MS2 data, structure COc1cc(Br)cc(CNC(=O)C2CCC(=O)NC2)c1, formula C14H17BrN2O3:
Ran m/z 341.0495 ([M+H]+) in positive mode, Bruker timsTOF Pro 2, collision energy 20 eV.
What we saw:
ABUNDANT, 30-100%: 198.9761 [C8H8BrO+] 341.0494 [C14H18BrN2O3+]
LESS ABUNDANT, 5-30%: 126.0554 [C6H8NO2+] 216.0027 [C8H11BrNO+] 312.0241 [C13H15BrNO3+]
LOW ABUNDANCE, 0-5%: 228.0018 [C9H11BrNO+]
